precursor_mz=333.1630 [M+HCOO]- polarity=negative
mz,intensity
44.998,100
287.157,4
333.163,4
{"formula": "C14H22F2N2O2", "precursor_ion": "C15H23F2N2O4-", "fragments": "287.157 C14H21F2N2O2-", "smiles": "O=C(NC1CCC(F)(F)CC1)NC1CC12CCOCC2", "instrument": "Orbitrap ID-X", "collision_energy": "NCE 20%"}
